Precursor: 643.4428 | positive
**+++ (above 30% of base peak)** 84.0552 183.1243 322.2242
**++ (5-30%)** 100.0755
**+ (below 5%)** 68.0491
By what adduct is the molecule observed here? [2M+H]+
What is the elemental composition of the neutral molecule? C16H27N5O2
Fragment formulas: 322.2242 C16H28N5O2+, 183.1243 C8H15N4O+, 100.0755 C5H10NO+, 84.0552 C3H6N3+
Q: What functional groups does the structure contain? methoxy; urea; pyrrolidine
SMILES: COC1CC(c2nncn2C)N(C(=O)NC(C)C2CCCC2)C1
Instrument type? Bruker timsTOF Pro 2
CE: 20/40/60 eV combined
CCS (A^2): 252.2
